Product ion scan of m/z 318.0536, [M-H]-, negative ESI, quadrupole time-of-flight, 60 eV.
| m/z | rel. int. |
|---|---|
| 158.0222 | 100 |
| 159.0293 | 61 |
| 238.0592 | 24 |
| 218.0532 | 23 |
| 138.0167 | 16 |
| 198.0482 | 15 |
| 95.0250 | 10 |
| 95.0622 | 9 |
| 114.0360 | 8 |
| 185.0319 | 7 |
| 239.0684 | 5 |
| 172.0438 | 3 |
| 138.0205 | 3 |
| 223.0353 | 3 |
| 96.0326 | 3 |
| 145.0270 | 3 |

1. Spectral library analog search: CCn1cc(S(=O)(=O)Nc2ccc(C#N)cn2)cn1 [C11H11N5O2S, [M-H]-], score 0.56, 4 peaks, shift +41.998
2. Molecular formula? C12H12F3N3O2S
3. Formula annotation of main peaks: 158.0222 C7H3F3N-
4. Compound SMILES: Cc1nc(S(=O)(=O)Nc2ccc(C(F)(F)F)cc2)cn1C
